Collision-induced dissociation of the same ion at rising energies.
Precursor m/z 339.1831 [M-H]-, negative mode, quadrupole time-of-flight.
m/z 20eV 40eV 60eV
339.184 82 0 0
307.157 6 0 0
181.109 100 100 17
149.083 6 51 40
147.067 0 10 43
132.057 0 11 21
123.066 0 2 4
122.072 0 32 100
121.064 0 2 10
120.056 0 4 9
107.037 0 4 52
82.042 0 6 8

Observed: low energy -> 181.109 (C8H13N4O-) base peak; high energy -> 122.072 (C6H8N3-) base peak.
fragments	181.109 C8H13N4O-, 149.083 C7H9N4-, 147.067 C7H7N4-, 132.057 C7H6N3-, 122.072 C6H8N3-, 107.037 C4H3N4-
formula	C19H24N4O2
smiles	COC1CC(c2nc(C)n[nH]2)N(C(=O)CCC=Cc2ccccc2)C1
